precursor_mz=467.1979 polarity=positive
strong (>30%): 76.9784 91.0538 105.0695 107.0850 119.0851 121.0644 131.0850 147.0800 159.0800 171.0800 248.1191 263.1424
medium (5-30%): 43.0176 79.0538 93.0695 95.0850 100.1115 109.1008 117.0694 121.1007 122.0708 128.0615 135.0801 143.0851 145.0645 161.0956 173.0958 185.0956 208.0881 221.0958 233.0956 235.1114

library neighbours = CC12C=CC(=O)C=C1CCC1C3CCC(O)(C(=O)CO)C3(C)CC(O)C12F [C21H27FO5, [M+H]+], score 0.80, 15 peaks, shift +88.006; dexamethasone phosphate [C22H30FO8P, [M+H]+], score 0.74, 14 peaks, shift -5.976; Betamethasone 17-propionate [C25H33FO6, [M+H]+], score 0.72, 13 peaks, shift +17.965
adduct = [M+H]+
neutral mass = 466.1922
formula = C25H32ClFO5
fragments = 159.0800 C11H11O+, 147.0800 C10H11O+, 121.0644 C8H9O+
class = Lipids and lipid-like molecules > Steroids and steroid derivatives > Pregnane steroids
groups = ester; ketone; alcohol; steroid-type tetracycle
smiles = CCC(=O)OC1(C(=O)CCl)C(C)CC2C3CCC4=CC(=O)C=CC4(C)C3(F)C(O)CC21C
name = Clobetasol propionate
instrument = Orbitrap ID-X
collision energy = NCE 60%
